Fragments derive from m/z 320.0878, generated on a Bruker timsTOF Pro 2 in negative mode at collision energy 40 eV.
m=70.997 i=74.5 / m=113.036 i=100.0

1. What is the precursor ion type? [M-H]-
2. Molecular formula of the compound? C15H16FN3O2S
3. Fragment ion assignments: 113.036 C4H5N2O2-
4. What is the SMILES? Cc1nc(Cc2ccc(F)cc2)sc1C(=O)NC(C)C(N)=O
